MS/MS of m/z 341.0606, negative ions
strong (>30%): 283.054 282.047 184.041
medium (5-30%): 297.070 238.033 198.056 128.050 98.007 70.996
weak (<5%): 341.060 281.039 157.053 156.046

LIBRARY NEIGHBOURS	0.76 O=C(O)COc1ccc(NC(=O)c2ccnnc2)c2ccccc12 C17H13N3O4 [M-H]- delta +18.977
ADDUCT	[M-H]-
CANDIDATE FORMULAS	C17H20ClFS2 (-0.1 ppm), C17H14N2O4S (+1.3 ppm), C10H15FN2O10 (-9.3 ppm); 109 CHNOPSFCl formulas within 10 ppm
FORMULA	C17H14N2O4S
NAME	2-{[4-(4-methyl-1,3-thiazole-5-amido)naphthalen-1-yl]oxy}acetic acid
SMILES	Cc1ncsc1C(=O)Nc1ccc(OCC(=O)O)c2ccccc12
INSTRUMENT	Bruker timsTOF Pro 2
COLLISION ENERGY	20/40/60 eV combined
CCS	180.7
